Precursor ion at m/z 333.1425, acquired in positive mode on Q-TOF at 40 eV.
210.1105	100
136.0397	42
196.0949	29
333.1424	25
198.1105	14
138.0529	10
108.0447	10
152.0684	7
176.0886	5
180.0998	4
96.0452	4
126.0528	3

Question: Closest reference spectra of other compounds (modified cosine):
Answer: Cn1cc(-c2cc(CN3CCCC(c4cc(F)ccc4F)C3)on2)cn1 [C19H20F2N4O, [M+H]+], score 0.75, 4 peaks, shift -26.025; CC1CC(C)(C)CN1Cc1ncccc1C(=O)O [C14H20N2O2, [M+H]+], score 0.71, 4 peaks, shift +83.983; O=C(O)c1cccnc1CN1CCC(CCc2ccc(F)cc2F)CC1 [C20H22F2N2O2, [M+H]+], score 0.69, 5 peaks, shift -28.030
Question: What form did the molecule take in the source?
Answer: [M+H]+
Question: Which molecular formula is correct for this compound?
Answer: C15H19F3N2O3
Question: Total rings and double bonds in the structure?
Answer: 6
Question: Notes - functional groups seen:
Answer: amide; pyridine; morpholine; trifluoromethyl
Question: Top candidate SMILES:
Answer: CC1(C)CN(C(=O)COc2cccnc2)CC(C)(C(F)(F)F)O1
